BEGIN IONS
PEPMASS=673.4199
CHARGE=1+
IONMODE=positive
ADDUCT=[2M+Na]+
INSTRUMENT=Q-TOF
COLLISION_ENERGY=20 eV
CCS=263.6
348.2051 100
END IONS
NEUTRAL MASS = 325.2154
FORMULA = C20H27N3O
FRAGMENTS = 348.2051 C20H27N3NaO+
